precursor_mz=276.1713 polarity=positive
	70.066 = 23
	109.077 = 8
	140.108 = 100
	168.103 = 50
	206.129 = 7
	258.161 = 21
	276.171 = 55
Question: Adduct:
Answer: [M+H]+
Question: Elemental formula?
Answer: C15H21N3O2
Question: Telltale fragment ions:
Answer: 70.066 = pyrrolinium (proline/pyrrolidine immonium)
Question: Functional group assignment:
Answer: amide; pyridine; pyrrolidine
Question: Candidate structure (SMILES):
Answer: c1(C)cccc(NC(=O)C2CCCN2C(=O)CCC)n1
Question: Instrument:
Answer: Bruker timsTOF Pro 2
Question: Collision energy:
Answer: 20 eV
Question: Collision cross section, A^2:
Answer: 165.3
